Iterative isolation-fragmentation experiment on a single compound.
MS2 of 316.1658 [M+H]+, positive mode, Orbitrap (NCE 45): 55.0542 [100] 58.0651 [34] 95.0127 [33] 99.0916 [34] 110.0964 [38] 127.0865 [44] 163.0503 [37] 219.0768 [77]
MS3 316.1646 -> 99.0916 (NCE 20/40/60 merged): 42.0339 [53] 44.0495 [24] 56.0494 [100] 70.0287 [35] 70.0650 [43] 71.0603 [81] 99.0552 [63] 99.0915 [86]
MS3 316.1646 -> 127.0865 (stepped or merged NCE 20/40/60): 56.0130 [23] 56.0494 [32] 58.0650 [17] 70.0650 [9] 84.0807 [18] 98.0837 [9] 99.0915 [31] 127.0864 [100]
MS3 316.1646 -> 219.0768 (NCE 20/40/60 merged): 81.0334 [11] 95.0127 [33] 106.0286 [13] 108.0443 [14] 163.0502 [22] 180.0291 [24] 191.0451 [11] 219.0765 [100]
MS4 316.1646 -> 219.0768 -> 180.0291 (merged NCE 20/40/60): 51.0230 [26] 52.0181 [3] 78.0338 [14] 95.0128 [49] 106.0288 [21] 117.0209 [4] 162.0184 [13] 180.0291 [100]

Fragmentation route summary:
C17H22N3O3+ -(C12H11NO3)-> C5H11N2+
C17H22N3O3+ -(C11H11NO2)-> C6H11N2O+
C17H22N3O3+ -(C6H11N)-> C11H11N2O3+
1. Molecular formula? C17H21N3O3
2. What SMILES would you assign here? O=C(c1cc(-c2ccco2)on1)N1CCCN(C2CCC2)CC1
